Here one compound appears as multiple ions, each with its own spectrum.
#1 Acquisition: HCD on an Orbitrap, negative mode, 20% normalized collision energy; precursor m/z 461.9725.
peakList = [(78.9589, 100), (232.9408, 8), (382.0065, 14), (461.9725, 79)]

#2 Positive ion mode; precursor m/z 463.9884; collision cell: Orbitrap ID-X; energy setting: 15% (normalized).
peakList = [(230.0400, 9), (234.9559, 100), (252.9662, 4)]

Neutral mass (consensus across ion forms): 462.9798 from 461.9725 as [M-H]-; 462.9811 from 463.9884 as [M+H]+
{"formula": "C15H9ClF6NO5P", "fragments": "from the [M+H]+ precursor, 234.9559 C7H5ClO5P+; 230.0400 C8H6F6N+", "smiles": "O=C(Nc1cc(C(F)(F)F)cc(C(F)(F)F)c1)c1cc(Cl)ccc1OP(=O)(O)O"}
